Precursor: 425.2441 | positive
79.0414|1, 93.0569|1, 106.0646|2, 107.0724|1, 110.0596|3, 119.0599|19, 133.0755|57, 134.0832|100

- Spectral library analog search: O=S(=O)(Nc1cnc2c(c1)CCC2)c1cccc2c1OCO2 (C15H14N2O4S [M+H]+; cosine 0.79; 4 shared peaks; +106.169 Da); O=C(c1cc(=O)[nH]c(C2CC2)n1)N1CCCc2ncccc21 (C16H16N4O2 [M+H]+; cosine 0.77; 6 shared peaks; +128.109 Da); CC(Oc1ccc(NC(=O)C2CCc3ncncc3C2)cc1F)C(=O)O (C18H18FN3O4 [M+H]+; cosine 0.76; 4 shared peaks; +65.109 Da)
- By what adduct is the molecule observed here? [M+H]+
- Formulas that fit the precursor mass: C18H32N8O2S (-0.2 ppm), C25H32N2O4 (+1.5 ppm), C26H28N6 (-1.7 ppm); 38 CHNOPSFCl formulas within 5 ppm
- Suggest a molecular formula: C26H28N6
- Assign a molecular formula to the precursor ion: C26H29N6+
- What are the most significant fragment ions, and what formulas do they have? 134.0832 C8H10N2+, 133.0755 C8H9N2+, 119.0599 C7H7N2+
- Which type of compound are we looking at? Pyridines and derivatives / 2-pyridylmethylamines
- Which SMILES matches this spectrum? c1ccc(CN(CCN(Cc2ccccn2)Cc2ccccn2)Cc2ccccn2)nc1
- Name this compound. TPEN
- Which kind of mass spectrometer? Orbitrap ID-X
- Energy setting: NCE 60%
